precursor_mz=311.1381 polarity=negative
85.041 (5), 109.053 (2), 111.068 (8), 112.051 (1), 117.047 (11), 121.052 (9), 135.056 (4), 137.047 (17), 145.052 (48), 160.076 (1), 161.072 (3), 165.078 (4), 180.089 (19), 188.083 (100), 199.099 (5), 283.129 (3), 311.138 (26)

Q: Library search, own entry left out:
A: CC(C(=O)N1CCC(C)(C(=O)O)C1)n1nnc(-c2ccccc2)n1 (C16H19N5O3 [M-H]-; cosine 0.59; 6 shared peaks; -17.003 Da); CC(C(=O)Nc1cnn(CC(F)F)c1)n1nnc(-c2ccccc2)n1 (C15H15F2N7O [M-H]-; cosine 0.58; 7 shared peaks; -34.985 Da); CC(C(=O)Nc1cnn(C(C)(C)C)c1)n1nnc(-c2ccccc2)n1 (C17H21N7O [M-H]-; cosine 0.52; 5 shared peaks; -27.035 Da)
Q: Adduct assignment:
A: [M-H]-
Q: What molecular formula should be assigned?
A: C14H16N8O
Q: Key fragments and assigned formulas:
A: 145.052 C7H5N4-, 137.047 C5H5N4O-, 121.052 C5H5N4-
Q: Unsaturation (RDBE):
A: 11
Q: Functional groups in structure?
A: amide; benzene ring
Q: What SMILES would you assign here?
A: Cc1nc(CNC(=O)C(C)n2nnc(-c3ccccc3)n2)n[nH]1
Q: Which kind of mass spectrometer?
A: Bruker timsTOF Pro 2
Q: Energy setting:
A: 20 eV
Q: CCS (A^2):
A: 177.9
